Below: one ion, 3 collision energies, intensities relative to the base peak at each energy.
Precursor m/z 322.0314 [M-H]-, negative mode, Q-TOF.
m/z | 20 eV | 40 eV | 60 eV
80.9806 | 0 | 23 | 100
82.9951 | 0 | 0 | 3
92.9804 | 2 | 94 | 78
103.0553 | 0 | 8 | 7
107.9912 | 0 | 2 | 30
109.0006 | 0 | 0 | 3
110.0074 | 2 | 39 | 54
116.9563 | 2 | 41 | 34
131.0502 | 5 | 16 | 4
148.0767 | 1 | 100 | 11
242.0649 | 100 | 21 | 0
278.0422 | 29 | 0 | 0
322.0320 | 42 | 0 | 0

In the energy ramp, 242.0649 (C14H12NOS-) starts as the base peak and 80.9806 (C4HS-) ends as it.
{"formula": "C15H14ClNO3S", "smiles": "O=C(CCc1ccccc1C(=O)O)NCc1ccc(Cl)s1", "name": "2-(2-{[(5-chlorothiophen-2-yl)methyl]carbamoyl}ethyl)benzoic acid"}
